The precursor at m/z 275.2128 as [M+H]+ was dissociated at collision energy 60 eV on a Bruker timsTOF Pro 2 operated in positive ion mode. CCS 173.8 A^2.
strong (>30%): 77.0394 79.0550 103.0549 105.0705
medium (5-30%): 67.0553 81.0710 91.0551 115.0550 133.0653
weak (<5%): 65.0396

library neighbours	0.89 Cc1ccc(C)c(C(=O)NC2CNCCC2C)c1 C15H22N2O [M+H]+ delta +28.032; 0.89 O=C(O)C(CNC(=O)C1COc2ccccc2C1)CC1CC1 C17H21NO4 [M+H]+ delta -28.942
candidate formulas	C14H27FN2O2 (-0.5 ppm), C15H31O2P (-2.3 ppm), C16H31ClO (-3.0 ppm), C17H26N2O (+3.7 ppm), C10H23FN8 (+9.3 ppm); 6 CHNOPSFCl formulas within 10 ppm
formula	C17H26N2O
groups	amide, primary amine, benzene ring
smiles	CCc1ccccc1C(=O)NCC1CCC(CN)CC1
